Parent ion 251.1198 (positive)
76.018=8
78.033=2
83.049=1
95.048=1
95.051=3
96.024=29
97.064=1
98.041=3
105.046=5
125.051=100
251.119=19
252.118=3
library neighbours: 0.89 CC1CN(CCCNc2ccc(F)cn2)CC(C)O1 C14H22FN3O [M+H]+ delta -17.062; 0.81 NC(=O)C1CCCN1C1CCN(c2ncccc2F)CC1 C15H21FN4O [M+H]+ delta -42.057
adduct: [M+H-H2O]+
formula: C13H17FN2O3
fragments: 125.051 C6H6FN2+; 98.041 C5H5FN+; 96.024 C5H3FN+; 76.018 C5H2N+
smiles: c1ccc(F)c(NCC(C(=O)O)C2CCOCC2)n1
instrument: Bruker timsTOF Pro 2
collision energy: 20/40/60 eV combined
ccs: 150.8
